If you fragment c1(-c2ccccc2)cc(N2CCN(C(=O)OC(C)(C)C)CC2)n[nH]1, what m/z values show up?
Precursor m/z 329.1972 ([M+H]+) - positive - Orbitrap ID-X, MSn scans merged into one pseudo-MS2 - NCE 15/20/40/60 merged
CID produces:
strong (>30%): 186.1026 [C11H12N3+] 229.1450 [C13H17N4+] 273.1351 [C14H17N4O2+]
medium (5-30%): 57.0697 [C4H9+]
weak (<5%): 44.0495 [C2H6N+] 56.0495 [C3H6N+] 70.0650 [C4H8N+] 77.0385 [C6H5+] 91.0541 95.0490 115.0541 118.0650 143.0603 [C9H7N2+] 144.0681 [C9H8N2+] 145.0759 [C9H9N2+] 160.0869 [C9H10N3+] 172.0870 [C10H10N3+] 184.0870 [C11H10N3+] 227.1294 [C13H15N4+]
